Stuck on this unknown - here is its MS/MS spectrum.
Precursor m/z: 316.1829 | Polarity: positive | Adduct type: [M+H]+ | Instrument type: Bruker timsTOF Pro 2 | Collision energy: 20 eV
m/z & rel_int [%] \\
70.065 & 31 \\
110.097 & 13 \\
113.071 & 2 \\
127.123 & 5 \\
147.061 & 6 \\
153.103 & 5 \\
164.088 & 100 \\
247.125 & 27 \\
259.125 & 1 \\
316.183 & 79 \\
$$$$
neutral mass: 315.1747
formula: C18H22FN3O
rdbe: 9
smiles: O=C(NCC1CCN1C1CC1)NC1C2Cc3cc(F)ccc3C21
name: 1-[(1-cyclopropylazetidin-2-yl)methyl]-3-{4-fluoro-1H,1aH,6H,6aH-cyclopropa[a]inden-1-yl}urea
